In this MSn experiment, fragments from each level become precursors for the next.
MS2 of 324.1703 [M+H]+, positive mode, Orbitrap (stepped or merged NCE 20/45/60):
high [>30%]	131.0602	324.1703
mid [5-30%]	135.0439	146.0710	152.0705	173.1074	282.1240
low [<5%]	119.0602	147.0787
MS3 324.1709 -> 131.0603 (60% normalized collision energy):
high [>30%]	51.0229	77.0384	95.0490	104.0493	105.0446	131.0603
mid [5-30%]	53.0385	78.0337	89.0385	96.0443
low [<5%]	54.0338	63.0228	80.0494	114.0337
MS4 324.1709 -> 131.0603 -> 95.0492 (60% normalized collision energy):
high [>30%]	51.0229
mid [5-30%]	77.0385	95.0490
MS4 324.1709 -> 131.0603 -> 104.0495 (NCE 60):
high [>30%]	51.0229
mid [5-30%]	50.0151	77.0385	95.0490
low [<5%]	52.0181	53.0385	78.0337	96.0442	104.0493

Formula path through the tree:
C19H22N3O2+ -(C11H15NO2)-> C8H7N2+ -(CHN)-> C7H6N+
Which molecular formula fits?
C19H21N3O2
So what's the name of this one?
2-METHOXY-N-{[1-(PROPAN-2-YL)-1H-1,3-BENZODIAZOL-5-YL]METHYL}BENZAMIDE
What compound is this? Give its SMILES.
COc1ccccc1C(=O)NCc1ccc2c(c1)ncn2C(C)C
